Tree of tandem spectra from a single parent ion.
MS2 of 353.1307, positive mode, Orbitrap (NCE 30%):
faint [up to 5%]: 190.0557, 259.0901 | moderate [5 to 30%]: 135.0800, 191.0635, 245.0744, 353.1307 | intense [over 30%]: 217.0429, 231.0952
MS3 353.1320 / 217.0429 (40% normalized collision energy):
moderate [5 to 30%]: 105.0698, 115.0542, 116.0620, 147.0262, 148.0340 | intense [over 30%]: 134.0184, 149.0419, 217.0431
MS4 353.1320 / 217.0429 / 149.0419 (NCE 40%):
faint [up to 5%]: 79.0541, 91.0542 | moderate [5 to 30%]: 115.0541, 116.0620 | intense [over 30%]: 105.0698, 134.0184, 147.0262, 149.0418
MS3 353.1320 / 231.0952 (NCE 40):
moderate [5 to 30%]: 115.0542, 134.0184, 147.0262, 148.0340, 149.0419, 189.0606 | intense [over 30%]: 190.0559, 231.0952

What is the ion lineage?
C20H21N2O2S+, minus C9H12O gives C11H9N2OS+
C20H21N2O2S+, minus C7H6O2 gives C13H15N2S+
The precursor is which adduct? [M+H]+. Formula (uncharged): C20H20N2O2S. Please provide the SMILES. O(c1ccccc1)C(CC)C(=O)Nc1nc(-c2ccccc2)c(C)s1.
